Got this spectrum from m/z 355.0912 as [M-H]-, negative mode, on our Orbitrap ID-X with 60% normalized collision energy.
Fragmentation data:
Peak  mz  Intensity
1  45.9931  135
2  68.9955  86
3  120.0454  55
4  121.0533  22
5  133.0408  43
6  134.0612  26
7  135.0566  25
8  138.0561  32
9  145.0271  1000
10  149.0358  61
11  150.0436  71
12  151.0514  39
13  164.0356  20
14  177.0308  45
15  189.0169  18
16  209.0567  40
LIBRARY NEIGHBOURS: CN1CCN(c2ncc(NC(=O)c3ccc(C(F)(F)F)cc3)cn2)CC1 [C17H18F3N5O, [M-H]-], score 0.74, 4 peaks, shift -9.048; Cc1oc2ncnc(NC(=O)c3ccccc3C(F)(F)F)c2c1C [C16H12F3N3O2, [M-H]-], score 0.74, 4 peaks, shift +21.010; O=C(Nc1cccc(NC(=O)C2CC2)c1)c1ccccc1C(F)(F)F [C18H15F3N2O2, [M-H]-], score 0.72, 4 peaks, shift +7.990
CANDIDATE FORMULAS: C16H15F3N2O4 (+0.2 ppm), C14H12N8O4 (+0.9 ppm), C12H20ClF2N4O2P (+1.2 ppm), C13H17ClN6O4 (-4.2 ppm), C15H13FN8S (+4.7 ppm); 60 CHNOPSFCl formulas within 5 ppm
FORMULA: C16H15F3N2O4
FRAGMENTS: 150.0436 C7H6N2O2-; 149.0358 C7H5N2O2-; 145.0271 C7H4F3-; 68.9955 CF3-; 45.9931 NO2-
